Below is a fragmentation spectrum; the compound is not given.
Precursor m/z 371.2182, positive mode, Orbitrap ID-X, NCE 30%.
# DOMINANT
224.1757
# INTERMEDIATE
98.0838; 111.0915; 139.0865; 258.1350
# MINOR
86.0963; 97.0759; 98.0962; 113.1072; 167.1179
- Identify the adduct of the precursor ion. [M+H]+
- Molecular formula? C19H26N6O2
- Structure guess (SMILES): C1CN(Cc2nc(-c3ccccn3)no2)CCN1CC(=O)N1CCCCC1
